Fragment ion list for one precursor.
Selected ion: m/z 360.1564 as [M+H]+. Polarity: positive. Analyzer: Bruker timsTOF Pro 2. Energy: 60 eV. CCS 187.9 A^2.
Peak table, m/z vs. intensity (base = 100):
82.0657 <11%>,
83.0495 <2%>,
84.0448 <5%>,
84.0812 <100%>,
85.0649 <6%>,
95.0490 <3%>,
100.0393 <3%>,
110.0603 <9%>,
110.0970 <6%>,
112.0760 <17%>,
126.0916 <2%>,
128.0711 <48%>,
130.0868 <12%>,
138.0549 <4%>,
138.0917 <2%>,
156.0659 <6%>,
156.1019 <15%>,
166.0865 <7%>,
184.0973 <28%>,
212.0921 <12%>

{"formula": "C18H21N3O5", "smiles": "c1cc(-c2noc(CCC(=O)N3CCC(C)(C(=O)O)C3)n2)ccc1OC"}
